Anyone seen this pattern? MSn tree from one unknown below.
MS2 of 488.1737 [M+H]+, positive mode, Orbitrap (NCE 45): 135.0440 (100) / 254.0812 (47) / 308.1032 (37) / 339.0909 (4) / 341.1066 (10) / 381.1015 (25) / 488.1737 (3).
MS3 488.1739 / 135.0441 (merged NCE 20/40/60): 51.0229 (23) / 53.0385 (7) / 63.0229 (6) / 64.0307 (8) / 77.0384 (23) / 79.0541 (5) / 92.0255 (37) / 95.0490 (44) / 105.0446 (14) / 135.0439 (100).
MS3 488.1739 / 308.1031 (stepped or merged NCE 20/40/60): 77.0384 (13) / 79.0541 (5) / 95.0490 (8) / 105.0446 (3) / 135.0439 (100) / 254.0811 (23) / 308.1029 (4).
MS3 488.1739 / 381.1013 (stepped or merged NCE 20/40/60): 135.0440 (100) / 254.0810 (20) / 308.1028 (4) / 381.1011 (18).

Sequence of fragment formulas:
C26H26N5O3S+, minus C18H19N5OS gives C8H7O2+
C26H26N5O3S+, minus C7H9N gives C19H17N4O3S+
Q: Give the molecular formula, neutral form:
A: C26H25N5O3S
Q: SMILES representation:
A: COc1ccccc1C(=O)Nc1ccc(-c2nnc(SCC(=O)Nc3ccc(C)cc3)n2C)cc1
